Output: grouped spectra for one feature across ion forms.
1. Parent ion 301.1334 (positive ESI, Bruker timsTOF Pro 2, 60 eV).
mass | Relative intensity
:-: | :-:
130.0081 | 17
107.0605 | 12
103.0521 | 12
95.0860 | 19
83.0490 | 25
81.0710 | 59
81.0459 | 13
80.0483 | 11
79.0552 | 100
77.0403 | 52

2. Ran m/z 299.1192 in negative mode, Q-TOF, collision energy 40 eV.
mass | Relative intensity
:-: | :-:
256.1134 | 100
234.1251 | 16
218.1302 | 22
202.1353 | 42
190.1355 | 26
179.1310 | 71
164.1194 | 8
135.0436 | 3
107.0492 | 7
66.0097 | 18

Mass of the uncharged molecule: 300.1261 from 301.1334 as [M+H]+, 300.1265 from 299.1192 as [M-H]-.
FORMULA	C12H20N4O3S
FRAGMENTS	from the [M+H]+ precursor, 130.0081 C3H4N3OS+; 107.0605 C6H7N2+; 95.0860 C7H11+; 81.0710 C6H9+; 81.0459 C4H5N2+
SMILES	O=C(N)C(C)S(=O)(=O)c1nc(CCC2CCCC2)n[nH]1
